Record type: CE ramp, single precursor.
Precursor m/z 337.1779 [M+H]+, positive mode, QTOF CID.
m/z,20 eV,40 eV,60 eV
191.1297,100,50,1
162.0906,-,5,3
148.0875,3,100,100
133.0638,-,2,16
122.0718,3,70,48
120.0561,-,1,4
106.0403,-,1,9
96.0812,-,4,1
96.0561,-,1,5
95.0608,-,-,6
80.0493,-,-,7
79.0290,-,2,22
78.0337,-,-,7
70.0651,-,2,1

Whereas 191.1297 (C10H15N4+) is the most intense fragment under gentle conditions, 148.0875 (C8H10N3+) prevails under harsh ones.
{"fragments": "191.1297 C10H15N4+; 148.0875 C8H10N3+; 122.0718 C6H8N3+; 79.0290 C4H3N2+", "formula": "C18H20N6O", "smiles": "CC(c1nc(-c2ccccc2)no1)N1CCN(c2ncccn2)CC1"}
